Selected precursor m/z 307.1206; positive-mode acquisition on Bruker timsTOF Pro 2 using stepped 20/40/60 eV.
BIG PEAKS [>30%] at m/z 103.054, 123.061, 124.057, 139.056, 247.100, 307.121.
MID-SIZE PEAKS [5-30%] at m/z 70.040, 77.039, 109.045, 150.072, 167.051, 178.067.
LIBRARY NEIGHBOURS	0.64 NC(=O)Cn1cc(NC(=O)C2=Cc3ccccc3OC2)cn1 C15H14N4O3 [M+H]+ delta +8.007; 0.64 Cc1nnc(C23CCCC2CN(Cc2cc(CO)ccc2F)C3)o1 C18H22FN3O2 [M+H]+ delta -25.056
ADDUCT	[M+H]+
FORMULA	C14H15FN4O3
GROUPS	ester; amide; methoxy; benzene ring; aryl fluoride
SMILES	COC(=O)C(NC(=O)C(C)n1cncn1)c1ccccc1F
